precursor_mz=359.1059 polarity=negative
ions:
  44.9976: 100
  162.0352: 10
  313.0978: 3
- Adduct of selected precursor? [M+HCOO]-
- Which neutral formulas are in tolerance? C16H20ClFO3 (-2.6 ppm), C17H15FN2O3 (+3.3 ppm), C9H16F6N2O3 (+3.8 ppm), C15H12F2N6 (-4.6 ppm); 26 CHNOPSFCl formulas within 5 ppm
- Provide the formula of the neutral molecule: C17H15FN2O3
- Unsaturation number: 11
- Structure, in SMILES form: Cc1cc(C(=O)NCc2cc(-c3ccc(F)cc3)on2)c(C)o1
- Instrument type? Orbitrap ID-X
- Which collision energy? NCE 15%
